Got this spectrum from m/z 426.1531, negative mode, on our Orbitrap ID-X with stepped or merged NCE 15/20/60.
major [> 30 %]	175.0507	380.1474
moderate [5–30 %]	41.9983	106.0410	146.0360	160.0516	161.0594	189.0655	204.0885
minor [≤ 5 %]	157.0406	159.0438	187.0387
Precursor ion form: [M+HCOO]-. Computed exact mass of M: 381.1549. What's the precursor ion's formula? C19H20N7O5-. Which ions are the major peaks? 380.1474 C18H18N7O3-; 204.0885 C9H10N5O-; 189.0655 C8H7N5O-; 175.0507 C9H7N2O2-; 160.0516 C8H6N3O-; 159.0438 C8H5N3O-; 157.0406 C9H5N2O-; 41.9983 CNO-. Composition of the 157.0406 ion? C9H5N2O-. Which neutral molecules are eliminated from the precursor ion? CH2O2 (formic acid from the adduct) to 380.1474. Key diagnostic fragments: 41.9983 = cyanate. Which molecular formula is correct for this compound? C18H19N7O3. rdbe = 13. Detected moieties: amide; methoxy; urea; benzene ring. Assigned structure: COc1ccc(NC(=O)NCc2cccc(C(N)=O)c2)cc1-n1nnnc1C.
